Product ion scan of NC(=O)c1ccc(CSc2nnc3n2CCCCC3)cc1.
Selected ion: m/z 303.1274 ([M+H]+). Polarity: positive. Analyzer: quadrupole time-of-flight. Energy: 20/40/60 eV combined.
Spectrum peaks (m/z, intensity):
77.040	62	C6H5+
79.056	42	C6H7+
106.066	999	C7H8N+
121.012	28	C7H5S+
134.061	574	C8H8NO+
140.029	26	C5H6N3S+
149.007	55	C8H5OS+
154.044	40	C6H8N3S+
168.060	27	C7H10N3S+
169.067	50
258.107	29	C14H16N3S+
286.102	365	C15H16N3OS+
303.128	947	C15H19N4OS+
CCS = 166.0
